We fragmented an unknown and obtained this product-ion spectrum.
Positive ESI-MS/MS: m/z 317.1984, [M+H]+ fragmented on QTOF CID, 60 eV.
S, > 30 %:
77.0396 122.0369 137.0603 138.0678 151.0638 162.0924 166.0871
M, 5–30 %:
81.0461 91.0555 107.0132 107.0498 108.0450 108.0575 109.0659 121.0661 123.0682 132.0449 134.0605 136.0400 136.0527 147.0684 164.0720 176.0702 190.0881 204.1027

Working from [M+H]+: M = 317.1984 - 1.0073 = 316.1911 Da.
Filtering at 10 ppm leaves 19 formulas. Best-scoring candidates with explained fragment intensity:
C10H24N10S +1.6 ppm, 85%
C17H24N4O2 +3.8 ppm, 100%
C12H25ClN8 +6.5 ppm, 77%
C10H21FN10O +8.7 ppm, 98%
The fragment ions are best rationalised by C17H24N4O2 (delta +3.8 ppm, RDBE 8).
So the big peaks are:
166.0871 C9H12NO2+, loss of C8H13N3
162.0924 C10H12NO+, loss of C7H13N3O
137.0603 C8H9O2+, loss of C9H16N4
136.0400 C7H6NO2+, loss of C10H19N3
121.0661 C8H9O+, loss of C9H16N4O
109.0659 C7H9O+, loss of C10H16N4O
107.0498 C7H7O+, loss of C10H18N4O
91.0555 C7H7+, loss of C10H18N4O2
77.0396 C6H5+, loss of C11H20N4O2; phenyl
It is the C17H24N4O2 compound drawn as COc1cc(OC)cc(N2CCC(NCc3cc[nH]n3)CC2)c1.
